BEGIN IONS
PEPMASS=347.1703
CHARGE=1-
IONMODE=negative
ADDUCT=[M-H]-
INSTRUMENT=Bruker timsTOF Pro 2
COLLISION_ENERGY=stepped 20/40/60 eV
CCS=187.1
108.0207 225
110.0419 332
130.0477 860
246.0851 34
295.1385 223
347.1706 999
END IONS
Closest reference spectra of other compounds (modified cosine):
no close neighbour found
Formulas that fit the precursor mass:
C15H23F3N4O2 (+0.8 ppm), C17H27ClF2N2O (-1.2 ppm), C8H20F4N10O (+5.2 ppm), C12H27F3N4O2S (-8.9 ppm); 42 CHNOPSFCl formulas within 10 ppm
MolecularFormula:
C15H23F3N4O2
Molecular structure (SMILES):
COC1(C(F)(F)F)CCN(C(=O)Nc2cnn(C(C)(C)C)c2)CC1
